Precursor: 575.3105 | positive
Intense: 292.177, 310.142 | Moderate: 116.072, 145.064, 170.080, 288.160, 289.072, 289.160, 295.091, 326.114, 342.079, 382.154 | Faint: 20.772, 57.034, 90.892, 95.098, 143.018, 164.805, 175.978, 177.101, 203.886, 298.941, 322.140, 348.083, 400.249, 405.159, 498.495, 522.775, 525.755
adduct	[2M+H]+
neutral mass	287.1521
formula	C17H21NO3
fragments	288.160 C17H22NO3+; 170.080 C8H12NO3+; 145.064 C10H9O+; 116.072 C5H10NO2+
smiles	O=C(O)C1CCN(C(=O)CC2CCc3ccccc3C2)C1
name	1-[2-(1,2,3,4-tetrahydronaphthalen-2-yl)acetyl]pyrrolidine-3-carboxylic acid
instrument	Bruker timsTOF Pro 2
collision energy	20/40/60 eV combined
ccs	230.9
